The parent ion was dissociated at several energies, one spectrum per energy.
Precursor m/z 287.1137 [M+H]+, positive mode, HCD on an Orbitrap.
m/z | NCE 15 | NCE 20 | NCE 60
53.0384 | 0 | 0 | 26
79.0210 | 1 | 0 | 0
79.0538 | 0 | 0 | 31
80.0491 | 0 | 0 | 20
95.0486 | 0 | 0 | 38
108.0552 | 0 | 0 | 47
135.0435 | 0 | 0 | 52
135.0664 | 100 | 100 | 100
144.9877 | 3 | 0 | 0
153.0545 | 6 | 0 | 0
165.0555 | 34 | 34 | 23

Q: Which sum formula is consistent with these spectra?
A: C14H14N4O3
Q: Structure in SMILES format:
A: COc1cc2c(cc1CNc1n[nH]c(C)c1C#N)OCO2
